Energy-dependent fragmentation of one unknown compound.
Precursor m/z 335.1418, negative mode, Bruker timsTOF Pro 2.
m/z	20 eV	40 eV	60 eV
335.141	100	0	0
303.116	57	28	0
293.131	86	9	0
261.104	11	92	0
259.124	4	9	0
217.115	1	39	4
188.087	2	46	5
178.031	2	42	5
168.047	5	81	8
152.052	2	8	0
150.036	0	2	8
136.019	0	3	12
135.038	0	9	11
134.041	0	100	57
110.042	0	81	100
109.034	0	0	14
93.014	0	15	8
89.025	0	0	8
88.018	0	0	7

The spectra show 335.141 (C17H20FN2O4-) as the strongest signal at low energy, with 110.042 (C6H5FN-) taking its place at high energy.
Adduct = [M-H]-
Formula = C17H21FN2O4
Smiles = N1(C(C)=O)CCCCC1CC(=O)Nc1cc(F)ccc1C(=O)OC
